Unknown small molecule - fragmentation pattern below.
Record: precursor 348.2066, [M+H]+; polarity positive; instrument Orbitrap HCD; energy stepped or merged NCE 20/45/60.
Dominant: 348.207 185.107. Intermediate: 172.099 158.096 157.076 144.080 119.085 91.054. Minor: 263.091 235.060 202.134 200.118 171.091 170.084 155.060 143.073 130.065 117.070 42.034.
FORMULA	C22H25N3O
SMILES	CCC(C(=O)NCCc1ccc(-c2ccnn2C)cc1)c1ccccc1
